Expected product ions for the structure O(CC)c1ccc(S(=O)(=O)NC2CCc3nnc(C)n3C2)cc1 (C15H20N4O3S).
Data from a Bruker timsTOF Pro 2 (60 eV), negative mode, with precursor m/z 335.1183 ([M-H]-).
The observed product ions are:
# INTENSE (30-100%)
92.0258 / 107.0368 / 108.0209
# MODERATE (5-30%)
80.0494 / 96.0562 / 108.0558 / 118.0289 / 119.0495 / 120.0446 / 149.0829 / 155.9889 / 170.9997 / 198.0678 / 199.0752 / 200.0380 / 214.0985
# FAINT (0-5%)
77.9642 / 109.0638 / 121.0654 / 122.0721
CCS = 184.0
